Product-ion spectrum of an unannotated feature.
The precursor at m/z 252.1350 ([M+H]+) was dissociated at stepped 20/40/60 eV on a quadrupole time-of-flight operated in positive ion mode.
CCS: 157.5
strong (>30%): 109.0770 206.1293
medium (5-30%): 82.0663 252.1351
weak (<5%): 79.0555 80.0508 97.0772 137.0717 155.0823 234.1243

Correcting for [M+H]+, the parent compound comes out at 252.1350 - 1.0073 = 251.1277 Da.
9 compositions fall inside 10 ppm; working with C12H17N3O3 (+2.9 ppm; RDBE 6).
Main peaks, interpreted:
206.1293 C11H16N3O+, loss of formic acid (or H2O + CO) (CH2O2)
137.0717 C7H9N2O+, loss of C5H9NO2
109.0770 C6H9N2+, loss of C6H9NO3
82.0663 C5H8N+, loss of C7H10N2O3
Everything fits Cc1cc(C)n(CC(=O)NC2(C(=O)O)CCC2)n1, a C12H17N3O3 molecule.
